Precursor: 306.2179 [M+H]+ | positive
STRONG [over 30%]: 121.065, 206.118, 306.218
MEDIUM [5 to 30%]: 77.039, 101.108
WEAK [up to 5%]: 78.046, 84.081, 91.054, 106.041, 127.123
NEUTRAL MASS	305.2103
FORMULA	C17H27N3O2
PRECURSOR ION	C17H28N3O2+
FRAGMENTS	206.118 C12H16NO2+; 121.065 C8H9O+; 101.108 C5H13N2+
SMILES	COc1ccc(CCC(=O)NCCN2CCN(C)CC2)cc1
INSTRUMENT	Bruker timsTOF Pro 2
COLLISION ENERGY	stepped 20/40/60 eV
CCS	170.9
